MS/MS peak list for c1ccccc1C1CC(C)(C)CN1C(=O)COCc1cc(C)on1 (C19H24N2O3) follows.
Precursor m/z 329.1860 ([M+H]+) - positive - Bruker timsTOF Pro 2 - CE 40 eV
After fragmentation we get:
strong (>30%): 126.0557 [C6H8NO2+] 117.0706 [C9H9+] 96.0450 [C5H6NO+]
medium (5-30%): 159.1175 [C12H15+] 154.0502 [C7H8NO3+] 131.0863 [C10H11+] 115.0546 [C9H7+] 91.0549 [C7H7+]
weak (<5%): 144.0934 [C11H12+] 130.0782 [C10H10+] 129.0704 [C10H9+] 98.0965 [C6H12N+]
Collision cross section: 179.9
